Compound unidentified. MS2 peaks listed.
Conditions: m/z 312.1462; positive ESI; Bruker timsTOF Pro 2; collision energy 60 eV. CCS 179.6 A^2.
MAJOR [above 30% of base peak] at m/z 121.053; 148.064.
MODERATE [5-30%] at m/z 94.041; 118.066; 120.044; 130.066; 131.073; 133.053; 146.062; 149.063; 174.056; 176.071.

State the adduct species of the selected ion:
[M+H]+
Molecule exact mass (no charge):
311.1382
Major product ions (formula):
176.071 C10H10NO2+, 174.056 C10H8NO2+, 148.064 C6H6N5+, 146.062 C9H8NO+, 133.053 C6H5N4+, 131.073 C9H9N+, 130.066 C9H8N+, 121.053 C5H5N4+
Neutral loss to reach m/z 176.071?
C6H8N4
Which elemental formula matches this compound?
C16H17N5O2
Compound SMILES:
COc1cc2c(cc1OC)CN(c1ccc3nncn3n1)CC2
